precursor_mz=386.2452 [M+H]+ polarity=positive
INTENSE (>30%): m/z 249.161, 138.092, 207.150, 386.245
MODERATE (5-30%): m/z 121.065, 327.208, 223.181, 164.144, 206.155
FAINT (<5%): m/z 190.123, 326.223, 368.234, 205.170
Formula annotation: C22H31N3O3. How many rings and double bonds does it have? 9. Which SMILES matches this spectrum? C12CC3CC(C1)C(CNC(=O)NCCc1ccc(O)cc1)(NC(C)=O)C(C3)C2. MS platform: Bruker timsTOF Pro 2. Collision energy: 20 eV. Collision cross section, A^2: 186.5.
